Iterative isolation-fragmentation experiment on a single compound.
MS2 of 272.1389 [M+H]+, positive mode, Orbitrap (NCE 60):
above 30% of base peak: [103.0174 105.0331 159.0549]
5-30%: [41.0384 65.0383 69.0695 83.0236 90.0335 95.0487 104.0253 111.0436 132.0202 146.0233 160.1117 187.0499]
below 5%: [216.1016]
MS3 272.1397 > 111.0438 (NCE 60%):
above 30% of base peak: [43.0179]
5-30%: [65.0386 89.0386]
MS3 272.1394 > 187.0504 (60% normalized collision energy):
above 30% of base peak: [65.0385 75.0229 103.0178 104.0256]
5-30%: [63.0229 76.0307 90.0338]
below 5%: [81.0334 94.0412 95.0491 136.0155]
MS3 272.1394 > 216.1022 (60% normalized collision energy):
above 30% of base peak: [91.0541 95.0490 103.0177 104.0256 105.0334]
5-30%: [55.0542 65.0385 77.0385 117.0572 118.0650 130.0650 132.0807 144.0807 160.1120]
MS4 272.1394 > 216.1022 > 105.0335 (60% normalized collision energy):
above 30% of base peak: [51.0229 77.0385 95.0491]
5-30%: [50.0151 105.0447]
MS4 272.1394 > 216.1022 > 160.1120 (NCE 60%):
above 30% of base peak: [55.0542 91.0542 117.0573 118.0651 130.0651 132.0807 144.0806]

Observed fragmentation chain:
C15H18N3O2+ -(C5H11N)-> C10H7N2O2+
C15H18N3O2+ -(C2H4N2)-> C13H14NO2+ -(C6H9NO)-> C7H5O+
C15H18N3O2+ -(C2H4N2)-> C13H14NO2+ -(C2O2)-> C11H14N+
- Top-ranked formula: C15H17N3O2
- Can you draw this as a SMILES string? Cc1noc(-c2ccc(C(=O)N3CCCCC3)cc2)n1
